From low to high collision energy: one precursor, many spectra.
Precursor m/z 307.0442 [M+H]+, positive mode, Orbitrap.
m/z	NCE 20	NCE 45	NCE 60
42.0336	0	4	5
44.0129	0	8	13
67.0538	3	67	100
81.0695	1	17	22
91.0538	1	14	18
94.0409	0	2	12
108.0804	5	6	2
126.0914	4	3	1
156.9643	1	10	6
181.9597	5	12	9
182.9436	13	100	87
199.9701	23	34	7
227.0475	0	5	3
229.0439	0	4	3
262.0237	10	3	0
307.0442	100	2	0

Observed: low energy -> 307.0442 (C14H16BrN2O+) base peak; high energy -> 67.0538 (C5H7+) base peak.
fragments	199.9701 C7H7BrNO+, 182.9436 C7H4BrO+, 181.9597 C7H5BrN+, 156.9643 C6H6Br+, 91.0538 C7H7+, 81.0695 C6H9+, 67.0538 C5H7+, 44.0129 CH2NO+
formula	C14H15BrN2O
smiles	O=C(NN=C1CC2CCC1C2)c1ccccc1Br
